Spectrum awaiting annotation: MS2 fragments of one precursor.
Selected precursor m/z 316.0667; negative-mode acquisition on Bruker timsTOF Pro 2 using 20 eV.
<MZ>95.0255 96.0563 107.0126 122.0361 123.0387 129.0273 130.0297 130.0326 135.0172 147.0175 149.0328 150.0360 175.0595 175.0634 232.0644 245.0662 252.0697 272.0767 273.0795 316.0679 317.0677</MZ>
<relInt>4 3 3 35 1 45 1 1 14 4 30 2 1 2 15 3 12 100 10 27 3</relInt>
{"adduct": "[M-H]-", "formula": "C11H10F3N5O3", "groups": "carboxylic acid, amide, pyrazole, trifluoromethyl", "smiles": "O=C(O)Cn1cc(NC(=O)Cn2ccc(C(F)(F)F)n2)cn1"}
